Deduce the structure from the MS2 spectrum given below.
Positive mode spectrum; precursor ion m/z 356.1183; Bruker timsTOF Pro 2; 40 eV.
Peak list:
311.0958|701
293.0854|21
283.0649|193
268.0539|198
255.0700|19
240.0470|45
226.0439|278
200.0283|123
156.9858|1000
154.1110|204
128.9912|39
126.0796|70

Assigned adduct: [M+H]+. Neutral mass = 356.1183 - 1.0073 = 355.1110 Da.
formula_candidates=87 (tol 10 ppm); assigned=C16H19ClFN3O3; error=+3.2 ppm; rdbe=8
Which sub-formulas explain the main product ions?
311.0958 C15H17ClFN2O2+, loss of formamide (or NH3 + CO) (CH3NO)
283.0649 C13H13ClFN2O2+, loss of C3H7NO
268.0539 C13H12ClFNO2+, loss of C3H8N2O
226.0439 C11H10ClFNO+, loss of C5H10N2O2
200.0283 C9H8ClFNO+, loss of C7H12N2O2
156.9858 C7H3ClFO+, loss of C9H17N3O2
154.1110 C8H14N2O+, loss of C8H6ClFNO2
128.9912 C6H3ClF+, loss of C10H17N3O3
126.0796 C6H10N2O+, loss of C10H10ClFNO2
Each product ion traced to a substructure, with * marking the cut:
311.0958 *C1(N2CCN(C(=O)c3cccc(F)c3Cl)CC2)CCOC1
226.0439 *CCN(CC*)C(=O)c1cccc(F)c1Cl
156.9858 *C(=O)c1cccc(F)c1Cl
154.1110 *N1CCN(C2(*)CCOC2)CC1
Confirmed: NC(=O)C1(N2CCN(C(=O)c3cccc(F)c3Cl)CC2)CCOC1 (C16H19ClFN3O3).
